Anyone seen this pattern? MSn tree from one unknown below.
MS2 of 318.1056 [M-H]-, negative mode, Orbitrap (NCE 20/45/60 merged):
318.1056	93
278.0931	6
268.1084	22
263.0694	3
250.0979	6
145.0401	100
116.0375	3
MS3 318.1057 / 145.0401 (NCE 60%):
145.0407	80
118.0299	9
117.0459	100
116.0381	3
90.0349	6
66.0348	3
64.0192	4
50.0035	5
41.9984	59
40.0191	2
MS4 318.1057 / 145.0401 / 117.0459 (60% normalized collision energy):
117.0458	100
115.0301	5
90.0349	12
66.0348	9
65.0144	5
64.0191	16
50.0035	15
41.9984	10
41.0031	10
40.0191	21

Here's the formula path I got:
C16H14F2N3O2-, minus C8H9F2NO gives C8H5N2O-, minus CO gives C7H5N2-
FORMULA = C16H15F2N3O2
SMILES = O=C(c1cc2ccncc2c(=O)[nH]1)N1CCC2(CC1)CC2(F)F
